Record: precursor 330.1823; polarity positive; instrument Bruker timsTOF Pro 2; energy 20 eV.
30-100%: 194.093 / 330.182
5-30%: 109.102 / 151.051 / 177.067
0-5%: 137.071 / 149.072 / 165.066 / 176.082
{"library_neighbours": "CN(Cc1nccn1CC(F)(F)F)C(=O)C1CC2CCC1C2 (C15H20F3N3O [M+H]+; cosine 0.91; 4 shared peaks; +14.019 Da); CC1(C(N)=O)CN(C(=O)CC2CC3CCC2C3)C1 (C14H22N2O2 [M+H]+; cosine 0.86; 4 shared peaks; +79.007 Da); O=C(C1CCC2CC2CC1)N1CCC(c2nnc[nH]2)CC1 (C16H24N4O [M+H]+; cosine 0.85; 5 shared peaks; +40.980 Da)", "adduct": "[M+H]+", "formula": "C18H23N3O3", "precursor_ion": "C18H24N3O3+", "rdbe": "9", "smiles": "NC(=O)c1ncoc1C1C2CC1N(C(=O)C1CCC3(CC1)CC3)C2", "name": "5-(2-{spiro[2.5]octane-6-carbonyl}-2-azabicyclo[2.1.1]hexan-5-yl)-1,3-oxazole-4-carboxamide"}
